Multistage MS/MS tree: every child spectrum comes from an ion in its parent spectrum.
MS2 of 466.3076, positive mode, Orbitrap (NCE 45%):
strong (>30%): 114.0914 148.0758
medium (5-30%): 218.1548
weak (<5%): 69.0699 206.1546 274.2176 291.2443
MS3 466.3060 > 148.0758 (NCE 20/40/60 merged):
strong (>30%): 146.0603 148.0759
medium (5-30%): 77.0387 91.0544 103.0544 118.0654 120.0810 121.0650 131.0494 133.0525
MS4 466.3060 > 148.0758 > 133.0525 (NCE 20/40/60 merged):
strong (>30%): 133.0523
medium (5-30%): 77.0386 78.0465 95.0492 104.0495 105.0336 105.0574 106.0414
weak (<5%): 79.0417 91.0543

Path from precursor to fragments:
C28H40N3O3+ -(C19H30N2O2)-> C9H10NO+ -(CH3)-> C8H7NO+
1. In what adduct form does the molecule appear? [M+H]+
2. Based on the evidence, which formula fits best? C28H39N3O3
3. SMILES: CC(C)C(CN1CCC(C)(c2cccc(O)c2)C(C)C1)NC(=O)C1Cc2ccc(O)cc2CN1
4. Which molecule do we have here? JDTic
